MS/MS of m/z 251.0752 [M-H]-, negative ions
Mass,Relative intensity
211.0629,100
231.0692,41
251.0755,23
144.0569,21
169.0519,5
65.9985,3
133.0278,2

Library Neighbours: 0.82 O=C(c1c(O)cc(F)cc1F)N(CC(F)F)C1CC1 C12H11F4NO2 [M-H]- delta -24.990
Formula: C11H10F2N4O
Fragments: 231.0692 C11H8FN4O-, 211.0629 C11H7N4O-, 169.0519 C9H5N4-, 144.0569 C8H6N3-
Groups: amide, pyridine, pyrazole
Smiles: O=C(NCC(F)F)c1cc(-c2ccncc2)[nH]n1
Instrument: Bruker timsTOF Pro 2
Collision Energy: 20/40/60 eV combined
Ccs: 153.4
